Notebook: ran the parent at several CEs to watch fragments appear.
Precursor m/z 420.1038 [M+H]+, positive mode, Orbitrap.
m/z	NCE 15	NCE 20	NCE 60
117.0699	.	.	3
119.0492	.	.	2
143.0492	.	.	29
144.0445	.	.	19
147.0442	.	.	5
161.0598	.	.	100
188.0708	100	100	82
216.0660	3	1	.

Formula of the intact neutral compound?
C19H18FN3O5S
Molecular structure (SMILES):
Cc1ccc2c(c1)C(=O)N(C(C)C(=O)Nc1ccc(F)c(NS(C)(=O)=O)c1)C2=O
